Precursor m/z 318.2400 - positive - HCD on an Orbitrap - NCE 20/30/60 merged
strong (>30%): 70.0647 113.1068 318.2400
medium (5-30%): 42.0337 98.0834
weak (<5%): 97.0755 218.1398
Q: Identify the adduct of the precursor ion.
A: [M+H]+
Q: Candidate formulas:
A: C16H27N7 (-0.2 ppm), C18H30F3N (-1.0 ppm), C13H28FN7O (-3.8 ppm); 4 CHNOPSFCl formulas within 5 ppm
Q: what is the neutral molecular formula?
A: C16H27N7
Q: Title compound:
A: N,N-DIETHYL-5-METHYL-2-[(4-METHYLPIPERAZIN-1-YL)METHYL]-[1,2,4]TRIAZOLO[1,5-A]PYRIMIDIN-7-AMINE
Q: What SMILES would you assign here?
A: CCN(CC)c1cc(C)nc2nc(CN3CCN(C)CC3)nn12
